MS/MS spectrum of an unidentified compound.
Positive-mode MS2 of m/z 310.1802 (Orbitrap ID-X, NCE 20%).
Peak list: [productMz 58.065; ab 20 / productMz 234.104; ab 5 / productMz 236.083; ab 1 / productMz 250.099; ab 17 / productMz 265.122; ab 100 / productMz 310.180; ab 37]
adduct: [M+H]+
neutral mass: 309.1729
precursor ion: C20H24NO2+
neutral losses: C2H7N (dimethylamine or ethylamine) to 265.122
formula: C20H23NO2
rdbe: 10
class: Alkaloids and derivatives / 6,6a-secoaporphines
smiles: c1cc2ccccc2c2c(OC)c(OC)cc(CCN(C)C)c12
name: Atherosperminine
main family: Annonaceae
